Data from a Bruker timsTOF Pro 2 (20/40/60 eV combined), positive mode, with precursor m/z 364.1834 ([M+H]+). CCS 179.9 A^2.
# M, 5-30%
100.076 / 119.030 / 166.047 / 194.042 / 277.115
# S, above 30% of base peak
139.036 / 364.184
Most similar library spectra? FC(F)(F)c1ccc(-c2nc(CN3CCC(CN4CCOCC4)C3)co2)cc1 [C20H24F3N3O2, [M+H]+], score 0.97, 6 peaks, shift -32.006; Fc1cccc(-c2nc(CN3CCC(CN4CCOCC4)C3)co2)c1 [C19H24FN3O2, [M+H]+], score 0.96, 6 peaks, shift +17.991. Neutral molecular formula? C19H23F2N3O2. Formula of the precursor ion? C19H24F2N3O2+. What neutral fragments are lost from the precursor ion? C4H9NO (morpholine) to 277.115. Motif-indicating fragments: 100.076 = methylene-morpholinium. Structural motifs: tertiary amine, benzene ring, morpholine, pyrrolidine, aryl fluoride. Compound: 4-[(1-{[2-(3,4-difluorophenyl)-1,3-oxazol-4-yl]methyl}pyrrolidin-3-yl)methyl]morpholine. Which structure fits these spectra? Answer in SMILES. c1oc(-c2ccc(F)c(F)c2)nc1CN1CCC(CN2CCOCC2)C1.
